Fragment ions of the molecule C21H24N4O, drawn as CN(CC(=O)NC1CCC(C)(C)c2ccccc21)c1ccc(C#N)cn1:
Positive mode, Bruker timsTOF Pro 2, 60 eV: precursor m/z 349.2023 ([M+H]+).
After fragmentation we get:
91.055 | 185; 103.030 | 72; 105.045 | 54; 115.055 | 250; 117.070 | 999
119.061 | 84; 120.056 | 36; 129.070 | 80; 130.078 | 66; 131.086 | 103
146.072 | 536; 159.117 | 62
